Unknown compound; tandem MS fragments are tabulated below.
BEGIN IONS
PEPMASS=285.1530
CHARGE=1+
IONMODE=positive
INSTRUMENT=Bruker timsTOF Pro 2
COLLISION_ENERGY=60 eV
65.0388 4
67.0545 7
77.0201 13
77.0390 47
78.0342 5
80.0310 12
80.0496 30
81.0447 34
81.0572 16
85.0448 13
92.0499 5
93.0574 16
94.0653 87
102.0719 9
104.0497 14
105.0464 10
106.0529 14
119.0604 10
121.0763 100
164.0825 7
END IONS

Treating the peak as [M+H]+ leaves a neutral of 285.1530 - 1.0073 = 284.1457 Da.
10 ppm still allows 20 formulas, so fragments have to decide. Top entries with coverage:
C15H22ClFN2 +0.6 ppm, 93%
C13H18F2N4O +3.0 ppm, 100%
C13H21FN4S -4.8 ppm, 93%
C16H17FN4 +7.0 ppm, 93%
C12H20N4O4 -9.6 ppm, 92%
Alternative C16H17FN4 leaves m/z 77.0201 unexplained; C13H18F2N4O annotates it as C3H3F2+.
Best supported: C13H18F2N4O, mass error +3.0 ppm, RDBE 6.
Major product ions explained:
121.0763 C7H9N2+, loss of C6H10F2N2O
106.0529 C6H6N2+, loss of C7H13F2N2O
94.0653 C6H8N+, loss of C7H11F2N3O
81.0447 C4H5N2+, loss of C9H14F2N2O
80.0496 C5H6N+, loss of C8H13F2N3O
Structural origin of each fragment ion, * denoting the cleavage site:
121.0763 *C1CCc2[nH]ncc2C1
106.0529 *CCc1[nH]ncc1C*
Top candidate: (2S)-2-(difluoromethyl)-N-(4,5,6,7-tetrahydro-1H-indazol-5-yl)pyrrolidine-1-carboxamide, C13H18F2N4O, SMILES C1CC(C(F)F)N(C(=O)NC2CCc3[nH]ncc3C2)C1
